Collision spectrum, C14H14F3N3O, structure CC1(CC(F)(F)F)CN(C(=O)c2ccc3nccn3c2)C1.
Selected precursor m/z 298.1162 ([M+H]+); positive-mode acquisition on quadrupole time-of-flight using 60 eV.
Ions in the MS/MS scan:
"78.0339","119" "92.0369","45" "92.0495","42" "117.0451","726" "118.0529","1000" "119.0606","410" "146.0720","240" "147.0560","197" "156.0566","28" "173.0589","29" "174.0666","110"
CCS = 168.2
